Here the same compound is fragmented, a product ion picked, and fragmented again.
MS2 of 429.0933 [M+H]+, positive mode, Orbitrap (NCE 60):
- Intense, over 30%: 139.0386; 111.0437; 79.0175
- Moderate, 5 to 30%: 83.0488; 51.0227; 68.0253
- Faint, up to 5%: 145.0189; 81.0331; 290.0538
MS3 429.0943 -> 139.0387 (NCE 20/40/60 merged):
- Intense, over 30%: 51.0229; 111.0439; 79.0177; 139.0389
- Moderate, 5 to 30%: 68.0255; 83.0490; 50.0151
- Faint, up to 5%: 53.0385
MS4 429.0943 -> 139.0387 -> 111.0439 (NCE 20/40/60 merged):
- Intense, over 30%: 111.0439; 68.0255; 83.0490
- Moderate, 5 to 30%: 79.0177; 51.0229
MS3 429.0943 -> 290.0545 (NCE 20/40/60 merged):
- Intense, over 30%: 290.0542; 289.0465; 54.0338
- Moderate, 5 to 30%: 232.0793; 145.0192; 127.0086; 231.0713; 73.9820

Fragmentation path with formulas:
C21H21N2O4S2+ -(C14H14N2OS2)-> C7H7O3+ -(CO)-> C6H7O2+
C21H21N2O4S2+ -(C7H7O3)-> C14H14N2OS2+
Formula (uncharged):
C21H20N2O4S2
Annotation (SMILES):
COC(=O)c1ccc(CSc2nc3c(c(=O)n2-c2cc(C)cc(C)c2)SCC3)o1
